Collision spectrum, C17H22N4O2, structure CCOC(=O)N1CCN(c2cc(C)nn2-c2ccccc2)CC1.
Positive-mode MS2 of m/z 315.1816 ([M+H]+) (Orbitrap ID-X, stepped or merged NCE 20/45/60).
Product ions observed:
315.1812 100% | 243.1605 66% | 287.1508 11% | 130.0647 10% | 70.0647 10% | 202.1338 9% | 68.0491 8% | 159.0913 7% | 133.0756 7% | 118.0647 5% | 111.0912 4% | 132.0804 4% | 56.0492 4% | 200.1181 4% | 150.0909 4% | 229.0973 3% | 157.0758 3% | 81.0331 3% | 44.0493 3% | 83.0600 3%
